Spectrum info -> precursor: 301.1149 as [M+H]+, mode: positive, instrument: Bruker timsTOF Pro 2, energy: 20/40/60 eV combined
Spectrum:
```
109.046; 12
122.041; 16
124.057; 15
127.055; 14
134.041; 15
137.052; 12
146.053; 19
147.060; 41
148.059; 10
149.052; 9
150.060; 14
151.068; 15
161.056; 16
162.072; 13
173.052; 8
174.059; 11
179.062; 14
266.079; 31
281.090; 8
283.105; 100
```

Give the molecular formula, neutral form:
C17H14F2N2O
Structure, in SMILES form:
N#Cc1c(F)cccc1N1CC(O)CC1c1cccc(F)c1
Chemical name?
2-fluoro-6-[2-(3-fluorophenyl)-4-hydroxypyrrolidin-1-yl]benzonitrile
